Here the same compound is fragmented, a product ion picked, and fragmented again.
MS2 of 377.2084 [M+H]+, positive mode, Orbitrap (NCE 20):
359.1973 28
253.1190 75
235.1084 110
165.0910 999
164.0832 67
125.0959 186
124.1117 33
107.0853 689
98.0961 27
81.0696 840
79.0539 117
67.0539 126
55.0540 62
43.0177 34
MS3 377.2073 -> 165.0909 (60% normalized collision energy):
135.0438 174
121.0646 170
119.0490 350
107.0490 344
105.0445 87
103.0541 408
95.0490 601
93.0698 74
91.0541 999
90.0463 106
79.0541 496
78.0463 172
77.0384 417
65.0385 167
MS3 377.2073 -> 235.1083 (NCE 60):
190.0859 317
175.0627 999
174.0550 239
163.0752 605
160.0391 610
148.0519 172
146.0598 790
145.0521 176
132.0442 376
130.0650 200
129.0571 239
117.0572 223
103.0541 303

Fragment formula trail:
C20H29N2O5+ -(C10H16N2O3)-> C10H13O2+
C20H29N2O5+ -(C8H14O2)-> C12H15N2O3+
Question: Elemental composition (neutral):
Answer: C20H28N2O5
Question: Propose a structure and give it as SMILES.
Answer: C(Cc1ccc(OC)c(OC)c1)NC(=O)C(=O)NC1CC2(COC(C)C2)C1
